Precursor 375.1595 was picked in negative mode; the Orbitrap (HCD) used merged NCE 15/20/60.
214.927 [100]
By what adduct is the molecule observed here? [M+Cl]-. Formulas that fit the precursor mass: C11H26ClFN8O (-0.3 ppm), C19H24N4O2 (+0.5 ppm), C15H29FO7 (+1.1 ppm), C17H29N2O3P (-4.4 ppm); 19 CHNOPSFCl formulas within 5 ppm. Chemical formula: C19H24N4O2. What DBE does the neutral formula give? 10.
